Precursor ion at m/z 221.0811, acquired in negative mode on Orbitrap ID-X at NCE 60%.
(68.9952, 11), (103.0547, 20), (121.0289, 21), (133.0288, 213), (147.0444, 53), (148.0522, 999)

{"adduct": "[M-H]-", "neutral_mass": "222.0892", "formula": "C12H14O4", "fragments": "148.0522 C9H8O2-, 147.0444 C9H7O2-, 133.0288 C8H5O2-", "groups": "carboxylic acid, benzene ring", "smiles": "O(CC)c1ccc2c(c1)CC(C(=O)O)CO2", "name": "6-ethoxy-3,4-dihydro-2H-1-benzopyran-3-carboxylic acid"}
